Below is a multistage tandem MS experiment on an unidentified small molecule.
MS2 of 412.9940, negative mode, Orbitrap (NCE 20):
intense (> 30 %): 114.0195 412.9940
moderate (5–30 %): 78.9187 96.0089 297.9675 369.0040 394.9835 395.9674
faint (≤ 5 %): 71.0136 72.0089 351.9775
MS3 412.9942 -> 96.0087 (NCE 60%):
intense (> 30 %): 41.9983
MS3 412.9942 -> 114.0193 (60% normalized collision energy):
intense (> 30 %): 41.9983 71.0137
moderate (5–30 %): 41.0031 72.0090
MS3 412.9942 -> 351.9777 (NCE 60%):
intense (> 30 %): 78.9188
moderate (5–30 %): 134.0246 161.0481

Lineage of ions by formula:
C16H12BrF2N2O4- -(C12H10BrF2NO2)-> C4H2NO2-
C16H12BrF2N2O4- -(C12H8BrF2NO)-> C4H4NO3-
C16H12BrF2N2O4- -(CH3NO2)-> C15H9BrF2NO2-
- Which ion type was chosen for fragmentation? [M-H]-
- What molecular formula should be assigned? C16H13BrF2N2O4
- Molecular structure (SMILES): NC(CC(=O)Nc1ccc(Oc2cc(F)c(F)cc2Br)cc1)C(=O)O
